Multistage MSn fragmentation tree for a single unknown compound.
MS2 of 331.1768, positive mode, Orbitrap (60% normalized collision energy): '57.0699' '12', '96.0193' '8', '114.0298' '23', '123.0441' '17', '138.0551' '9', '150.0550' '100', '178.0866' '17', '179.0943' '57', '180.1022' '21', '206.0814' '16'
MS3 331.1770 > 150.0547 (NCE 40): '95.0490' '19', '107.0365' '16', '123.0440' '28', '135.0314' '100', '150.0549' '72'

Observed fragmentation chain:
C17H23N4O3+ -(C9H15N3O)-> C8H8NO2+
- Adduct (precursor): [M+H]+
- What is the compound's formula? C17H22N4O3
- Identify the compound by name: 4-(1-tert-butyl-1H-1,2,4-triazole-3-carbonyl)-6-methoxy-2-methyl-3,4-dihydro-2H-1,4-benzoxazine
- SMILES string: COc1ccc2c(c1)N(C(=O)c1ncn(C(C)(C)C)n1)CC(C)O2
